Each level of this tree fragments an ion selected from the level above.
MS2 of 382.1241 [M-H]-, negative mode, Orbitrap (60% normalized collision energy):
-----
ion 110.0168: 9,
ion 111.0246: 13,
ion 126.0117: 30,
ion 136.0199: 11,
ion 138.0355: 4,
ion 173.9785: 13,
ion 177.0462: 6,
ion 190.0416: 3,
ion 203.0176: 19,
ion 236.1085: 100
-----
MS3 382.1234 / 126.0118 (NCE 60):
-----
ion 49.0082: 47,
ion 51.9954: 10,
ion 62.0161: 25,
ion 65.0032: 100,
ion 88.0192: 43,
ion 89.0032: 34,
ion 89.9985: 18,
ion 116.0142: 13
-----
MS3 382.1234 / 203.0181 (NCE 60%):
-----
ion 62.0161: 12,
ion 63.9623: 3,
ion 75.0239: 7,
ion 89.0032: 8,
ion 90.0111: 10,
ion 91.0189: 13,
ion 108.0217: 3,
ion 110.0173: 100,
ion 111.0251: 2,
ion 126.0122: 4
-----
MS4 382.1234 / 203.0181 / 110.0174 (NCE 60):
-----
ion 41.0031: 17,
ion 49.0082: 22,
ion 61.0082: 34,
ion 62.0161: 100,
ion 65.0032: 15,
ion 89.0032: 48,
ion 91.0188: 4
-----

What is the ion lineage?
C17H21FN3O4S-, minus C9H13N3O gives C8H8FO3S-, minus C2H5O2S gives C6H3FO-
Neutral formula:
C17H22FN3O4S
Translate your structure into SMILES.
CCOc1ccc(S(=O)(=O)Nc2cnn(CC3CCOCC3)c2)cc1F
